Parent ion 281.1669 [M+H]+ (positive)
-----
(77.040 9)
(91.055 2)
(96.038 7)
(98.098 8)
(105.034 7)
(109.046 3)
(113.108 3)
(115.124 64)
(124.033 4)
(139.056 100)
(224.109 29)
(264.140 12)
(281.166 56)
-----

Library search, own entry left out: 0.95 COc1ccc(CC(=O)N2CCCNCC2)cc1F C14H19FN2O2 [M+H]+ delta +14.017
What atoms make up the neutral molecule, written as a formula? C15H21FN2O2
Fragment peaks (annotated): 264.140 C15H19FNO2+, 224.109 C12H15FNO2+, 139.056 C8H8FO+, 115.124 C6H15N2+, 98.098 C6H12N+
What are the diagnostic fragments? 109.046 = fluorobenzyl
2D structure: COc1ccc(CC(=O)N2CC(C)NC(C)C2)cc1F
Instrument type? Bruker timsTOF Pro 2
Which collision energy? stepped 20/40/60 eV
CCS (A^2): 167.6
